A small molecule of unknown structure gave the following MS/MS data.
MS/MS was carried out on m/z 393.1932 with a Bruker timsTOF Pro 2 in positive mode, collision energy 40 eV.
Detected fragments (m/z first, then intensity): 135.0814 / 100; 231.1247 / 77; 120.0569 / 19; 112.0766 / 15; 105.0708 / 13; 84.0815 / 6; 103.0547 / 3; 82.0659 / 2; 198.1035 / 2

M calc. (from [M+H]+): 393.1932 - 1.0073 = 392.1859 Da
Within 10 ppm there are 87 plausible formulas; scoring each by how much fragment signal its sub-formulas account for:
C19H25FN4O4 -0.2 ppm, 100%
C15H24N10OS +1.0 ppm, 100%
C22H24N4O3 +2.8 ppm, 100%
Rather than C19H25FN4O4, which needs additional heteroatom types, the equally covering C22H24N4O3 is selected (+2.8 ppm, RDBE 13).
Fragments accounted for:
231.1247 C12H15N4O+, loss of C10H10O2
135.0814 C9H11O+, loss of C13H14N4O2
120.0569 C6H6N3+, loss of C16H19NO3
112.0766 C6H10NO+, loss of C16H15N3O2
105.0708 C8H9+, loss of C14H16N4O3
103.0547 C8H7+, loss of C14H18N4O3
84.0815 C5H10N+, loss of C17H15N3O3; tetrahydropyridinium (piperidine type)
Result: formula C22H24N4O3, SMILES COc1cccc(C(C)C(=O)N2CCC(c3nc(-c4ccccn4)no3)CC2)c1
